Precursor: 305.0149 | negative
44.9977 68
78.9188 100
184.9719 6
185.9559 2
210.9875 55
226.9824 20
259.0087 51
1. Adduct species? [M+HCOO]-
2. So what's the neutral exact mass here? 260.0160
3. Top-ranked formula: C9H13BrN2O2
4. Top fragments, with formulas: 259.0087 C9H12BrN2O2-; 226.9824 C8H8BrN2O-; 210.9875 C8H8BrN2-; 184.9719 C6H6BrN2-; 78.9188 Br-
5. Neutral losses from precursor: CH2O2 (formic acid from the adduct) to 259.0087
6. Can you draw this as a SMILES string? Cc1nc(NC(CO)CO)ccc1Br
7. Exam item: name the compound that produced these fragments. 2-[(5-bromo-6-methylpyridin-2-yl)amino]propane-1,3-diol
8. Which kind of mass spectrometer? Orbitrap ID-X, MSn scans merged into one pseudo-MS2
9. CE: stepped or merged NCE 15/20/40/60
